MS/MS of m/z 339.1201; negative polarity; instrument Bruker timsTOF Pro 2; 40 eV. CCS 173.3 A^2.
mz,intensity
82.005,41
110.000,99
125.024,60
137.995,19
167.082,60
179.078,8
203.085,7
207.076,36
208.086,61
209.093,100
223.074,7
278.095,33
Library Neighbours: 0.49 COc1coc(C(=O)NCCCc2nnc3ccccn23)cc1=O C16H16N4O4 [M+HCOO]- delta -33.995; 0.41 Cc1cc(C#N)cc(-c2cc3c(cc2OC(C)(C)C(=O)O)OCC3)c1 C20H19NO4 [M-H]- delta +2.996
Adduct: [M+HCOO]-
Formula: C14H18N2O5
Smiles: CNC(=O)C1CCCCN1C(=O)c1cc(=O)c(OC)co1
Name: 1-(5-methoxy-4-oxo-4H-pyran-2-carbonyl)-N-methylpiperidine-2-carboxamide
